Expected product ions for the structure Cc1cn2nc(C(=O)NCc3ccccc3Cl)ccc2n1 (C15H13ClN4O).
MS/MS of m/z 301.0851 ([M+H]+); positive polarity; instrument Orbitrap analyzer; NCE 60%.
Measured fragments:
strong (>30%): 125.0149 [C7H6Cl+]
medium (5-30%): 56.0492 134.0710 [C7H8N3+]
weak (<5%): 89.0383 [C7H5+]
